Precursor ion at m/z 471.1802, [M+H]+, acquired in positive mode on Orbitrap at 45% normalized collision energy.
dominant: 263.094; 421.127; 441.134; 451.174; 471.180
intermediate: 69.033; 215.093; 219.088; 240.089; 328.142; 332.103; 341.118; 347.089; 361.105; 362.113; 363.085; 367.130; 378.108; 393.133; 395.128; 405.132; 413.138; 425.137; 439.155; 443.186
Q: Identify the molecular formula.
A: C22H23FN6O5
Q: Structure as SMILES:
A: COc1c(OC)cc(Nc2ncc(F)c(Nc3ccc4c(n3)NC(=O)C(C)(C)O4)n2)cc1OC
